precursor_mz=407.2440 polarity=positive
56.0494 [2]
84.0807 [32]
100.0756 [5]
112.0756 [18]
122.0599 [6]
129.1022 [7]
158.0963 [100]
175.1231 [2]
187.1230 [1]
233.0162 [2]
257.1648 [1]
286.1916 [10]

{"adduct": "[M+H]+", "candidate_formulas": "C24H30N4O2 (-0.4 ppm), C21H36F2O3S (+3.4 ppm), C17H35FN6S2 (+4.6 ppm); 29 CHNOPSFCl formulas within 5 ppm", "formula": "C24H30N4O2", "diagnostic_ions": "84.0807 = tetrahydropyridinium (piperidine type)", "smiles": "Cc1ccc2[nH]cc(CCNC(=O)C3CCCN(C(=O)c4[nH]c(C)cc4C)C3)c2c1", "name": "1-(3,5-DIMETHYL-1H-PYRROLE-2-CARBONYL)-N-[2-(5-METHYL-1H-INDOL-3-YL)ETHYL]PIPERIDINE-3-CARBOXAMIDE", "instrument": "Orbitrap ID-X", "collision_energy": "60% (normalized)"}
